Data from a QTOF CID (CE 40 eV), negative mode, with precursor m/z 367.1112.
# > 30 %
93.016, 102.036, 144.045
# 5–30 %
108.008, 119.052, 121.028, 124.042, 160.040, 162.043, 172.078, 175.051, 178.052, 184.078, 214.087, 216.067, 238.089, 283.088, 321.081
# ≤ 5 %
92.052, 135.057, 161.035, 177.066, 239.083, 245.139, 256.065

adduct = [M+HCOO]-
formula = C16H16F2N2O3
rdbe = 9
smiles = O=C(CCc1ncc(-c2ccccc2)o1)N1CC(O)(C(F)F)C1
